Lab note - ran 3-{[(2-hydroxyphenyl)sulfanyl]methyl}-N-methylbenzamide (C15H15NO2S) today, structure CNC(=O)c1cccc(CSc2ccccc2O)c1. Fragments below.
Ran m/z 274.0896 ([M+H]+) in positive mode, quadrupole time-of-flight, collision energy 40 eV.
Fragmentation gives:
Masse 77.0392 Int. 4 = C6H5+, Masse 90.0465 Int. 4 = C7H6+, Masse 91.0549 Int. 40 = C7H7+, Masse 93.0698 Int. 2 = C7H9+, Masse 118.0421 Int. 6 = C8H6O+, Masse 119.0500 Int. 100 = C8H7O+, Masse 120.0817 Int. 20 = C8H10N+, Masse 148.0764 Int. 57 = C9H10NO+
